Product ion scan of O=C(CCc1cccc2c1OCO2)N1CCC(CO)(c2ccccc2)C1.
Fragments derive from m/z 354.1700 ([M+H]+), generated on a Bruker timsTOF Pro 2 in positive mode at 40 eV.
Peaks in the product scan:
(68.0506, 58)|(91.0547, 472)|(131.0861, 109)|(135.0446, 999)|(143.0862, 305)|(149.0602, 205)|(160.1127, 760)|(178.1234, 445).
